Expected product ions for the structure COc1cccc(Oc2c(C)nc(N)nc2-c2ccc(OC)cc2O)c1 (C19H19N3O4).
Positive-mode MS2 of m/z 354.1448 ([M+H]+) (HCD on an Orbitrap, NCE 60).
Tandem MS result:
# Mass | Int. | label
58.0284 | 7 | 
187.0738 | 4 | C10H9N3O+
188.0815 | 22 | C10H10N3O+
190.0858 | 4 | 
202.0971 | 18 | C11H12N3O+
214.0976 | 6 | C12H12N3O+
215.0688 | 21 | C11H9N3O2+
216.0765 | 40 | C11H10N3O2+
230.0921 | 100 | C12H12N3O2+
231.1000 | 10 | 
322.1184 | 9 | C18H16N3O3+
338.1135 | 6 | C18H16N3O4+
